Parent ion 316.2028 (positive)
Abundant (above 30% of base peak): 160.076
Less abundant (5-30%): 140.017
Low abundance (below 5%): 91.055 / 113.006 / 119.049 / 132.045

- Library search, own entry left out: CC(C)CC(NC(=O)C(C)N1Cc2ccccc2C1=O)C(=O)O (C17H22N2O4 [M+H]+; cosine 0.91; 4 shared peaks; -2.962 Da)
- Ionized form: [M+H]+
- Possible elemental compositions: C13H28F3N3S (-0.3 ppm), C9H27FN7O2P (+2.3 ppm), C18H25N3O2 (+2.7 ppm), C12H27F2N3O4 (-4.6 ppm), C11H22FN9O (+7.6 ppm); 18 CHNOPSFCl formulas within 10 ppm
- Molecular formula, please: C18H25N3O2
- Annotate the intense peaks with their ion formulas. 160.076 C10H10NO+, 132.045 C8H6NO+, 119.049 C8H7O+
- Inferred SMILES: CNCC1CCCN(C(=O)C(C)N2Cc3ccccc3C2=O)C1
- Instrument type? Bruker timsTOF Pro 2
- CE: 40 eV
- CCS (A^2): 172.2
